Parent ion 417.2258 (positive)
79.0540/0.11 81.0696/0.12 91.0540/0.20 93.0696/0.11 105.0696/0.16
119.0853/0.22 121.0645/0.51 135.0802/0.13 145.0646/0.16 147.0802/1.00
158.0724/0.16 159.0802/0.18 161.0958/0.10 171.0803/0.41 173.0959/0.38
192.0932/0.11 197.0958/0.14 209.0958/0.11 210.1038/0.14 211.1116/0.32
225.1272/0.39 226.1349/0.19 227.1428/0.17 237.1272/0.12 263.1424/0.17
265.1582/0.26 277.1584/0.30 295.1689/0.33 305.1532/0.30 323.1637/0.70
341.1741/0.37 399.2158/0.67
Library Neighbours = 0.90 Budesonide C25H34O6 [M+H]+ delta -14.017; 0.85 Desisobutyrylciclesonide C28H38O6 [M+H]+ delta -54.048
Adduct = [M+H]+
Candidate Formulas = C13H25F5N10 (+0.3 ppm), C17H29FN6O5 (+0.4 ppm), C24H32O6 (-3.3 ppm), C20H36N2O3S2 (+4.3 ppm), C15H34F2N6OS2 (-4.4 ppm); 47 CHNOPSFCl formulas within 5 ppm
Formula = C24H32O6
Fragments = 399.2158 C24H31O5+, 323.1637 C21H23O3+, 147.0802 C10H11O+
Class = Steroids and steroid derivatives / Hydroxysteroids
Name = Desonide
Smiles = OC1CC2(C)C(CC3OC(C)(C)OC32C(=O)CO)C2CCC3=CC(=O)C=CC3(C)C12
Instrument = Orbitrap ID-X
Collision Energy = NCE 15/20/30/60 merged
